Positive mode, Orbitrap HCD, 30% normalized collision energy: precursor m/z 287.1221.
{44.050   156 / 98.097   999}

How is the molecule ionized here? [M+H]+
Formula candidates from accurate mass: C11H21F2O4P (+0.9 ppm), C13H19FN2O2S (-1.1 ppm), C8H20ClFN6S (+1.9 ppm), C10H17F3N2O4 (+2.7 ppm), C16H18N2OS (+2.9 ppm); 14 CHNOPSFCl formulas within 5 ppm
From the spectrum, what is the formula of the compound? C13H19FN2O2S
What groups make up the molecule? secondary amine, sulfonamide, benzene ring, aryl fluoride
Translate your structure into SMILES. CN(C1CCCNCC1)S(=O)(=O)c1cccc(F)c1
Name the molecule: N-(azepan-4-yl)-3-fluoro-N-methylbenzene-1-sulfonamide
